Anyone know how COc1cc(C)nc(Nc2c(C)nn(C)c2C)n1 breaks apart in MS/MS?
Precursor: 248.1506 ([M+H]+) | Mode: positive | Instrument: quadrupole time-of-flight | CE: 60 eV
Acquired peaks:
m (5-30%): 68.0501, 80.0500, 82.0658, 83.0246, 83.0611, 84.0451, 93.0452, 94.0530, 95.0610, 107.0609, 123.0557, 124.0874, 132.0570, 134.0715, 149.0829
s (>30%): 109.0765
CCS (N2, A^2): 157.2
